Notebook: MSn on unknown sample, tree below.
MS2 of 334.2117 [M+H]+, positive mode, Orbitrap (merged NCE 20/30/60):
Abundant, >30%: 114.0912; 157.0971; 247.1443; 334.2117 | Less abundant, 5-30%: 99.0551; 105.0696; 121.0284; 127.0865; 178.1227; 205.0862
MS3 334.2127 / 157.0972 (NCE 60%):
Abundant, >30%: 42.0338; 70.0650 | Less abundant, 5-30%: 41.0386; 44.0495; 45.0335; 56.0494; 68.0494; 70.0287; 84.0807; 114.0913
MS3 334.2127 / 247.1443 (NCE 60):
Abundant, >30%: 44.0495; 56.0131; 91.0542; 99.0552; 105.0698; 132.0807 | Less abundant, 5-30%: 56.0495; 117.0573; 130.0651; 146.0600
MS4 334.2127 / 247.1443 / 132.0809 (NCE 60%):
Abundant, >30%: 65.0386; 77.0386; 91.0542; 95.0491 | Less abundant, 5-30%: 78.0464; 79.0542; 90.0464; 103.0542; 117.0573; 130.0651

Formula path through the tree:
C18H28N3O3+, minus C11H15NO gives C7H13N2O2+
C18H28N3O3+, minus C4H9NO gives C14H19N2O2+, minus C5H9NO2 gives C9H10N+
{"formula": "C18H27N3O3", "smiles": "O=C(NCCN1CCOCC1)N1CCCOC(c2ccccc2)C1"}
